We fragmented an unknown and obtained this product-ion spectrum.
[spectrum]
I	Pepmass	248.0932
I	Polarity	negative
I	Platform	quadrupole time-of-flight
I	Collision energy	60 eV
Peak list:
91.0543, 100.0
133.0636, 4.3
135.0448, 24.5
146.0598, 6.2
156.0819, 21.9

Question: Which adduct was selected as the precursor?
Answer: [M-H]-
Question: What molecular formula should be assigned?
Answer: C13H15NO4
Question: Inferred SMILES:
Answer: Cc1cccc(C(=O)N2CCOCC2C(=O)O)c1
